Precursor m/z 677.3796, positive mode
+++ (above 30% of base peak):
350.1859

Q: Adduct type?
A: [2M+Na]+
Q: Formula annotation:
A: C19H25N3O2
Q: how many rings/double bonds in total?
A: 9
Q: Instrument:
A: Bruker timsTOF Pro 2
Q: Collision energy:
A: 20 eV
Q: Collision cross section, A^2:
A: 263.1
